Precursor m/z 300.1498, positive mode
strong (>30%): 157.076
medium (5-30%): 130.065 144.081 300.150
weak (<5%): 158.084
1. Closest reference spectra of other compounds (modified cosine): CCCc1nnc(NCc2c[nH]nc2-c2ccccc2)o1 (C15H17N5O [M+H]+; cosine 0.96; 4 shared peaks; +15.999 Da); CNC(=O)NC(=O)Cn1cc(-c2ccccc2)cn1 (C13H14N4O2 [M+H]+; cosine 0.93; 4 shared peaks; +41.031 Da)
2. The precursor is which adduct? [M+H]+
3. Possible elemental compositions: C20H17N3 (+0.9 ppm), C10H15F2N9 (+2.3 ppm), C12H27ClNO3P (+2.7 ppm); 13 CHNOPSFCl formulas within 5 ppm
4. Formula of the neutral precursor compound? C20H17N3
5. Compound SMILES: c12ccccc1ccc(CNCc1ccc3ccccc3n1)n2
6. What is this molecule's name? bis(quinolylmethyl)amine
7. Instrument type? Orbitrap ID-X
8. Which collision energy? merged NCE 20/30/60
